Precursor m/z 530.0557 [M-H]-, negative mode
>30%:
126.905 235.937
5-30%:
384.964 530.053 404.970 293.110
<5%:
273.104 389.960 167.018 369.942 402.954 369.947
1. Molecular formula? C21H21F3IN3O2
2. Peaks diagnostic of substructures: 126.905 = iodide
3. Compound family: Benzene and substituted derivatives / Benzoic acids and derivatives
4. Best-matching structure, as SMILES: O=C(c1ccc(F)c(F)c1Nc1ccc(I)cc1F)N1CC(O)(C2CCCCN2)C1
5. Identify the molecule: Cobimetinib
6. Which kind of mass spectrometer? Orbitrap ID-X
7. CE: merged NCE 20/30/60
